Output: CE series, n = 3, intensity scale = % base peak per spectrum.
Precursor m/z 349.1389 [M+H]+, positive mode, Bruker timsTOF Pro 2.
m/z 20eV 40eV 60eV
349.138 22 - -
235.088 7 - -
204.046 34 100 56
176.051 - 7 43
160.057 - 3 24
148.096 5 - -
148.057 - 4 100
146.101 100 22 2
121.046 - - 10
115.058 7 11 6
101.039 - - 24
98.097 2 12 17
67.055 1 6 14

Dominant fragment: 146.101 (C7H16NS+) at low energy, 148.057 (C9H7FN+) at high energy.
fragments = 204.046 C11H7FNO2+, 176.051 C10H7FNO+, 160.057 C10H7FN+, 148.057 C9H7FN+, 146.101 C7H16NS+, 115.058 C6H11S+, 98.097 C6H12N+, 67.055 C5H7+
formula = C18H21FN2O2S
smiles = C1CC(SC)C(N(C)C(=O)c2c[nH]c3c(C)cc(F)cc3c2=O)C1
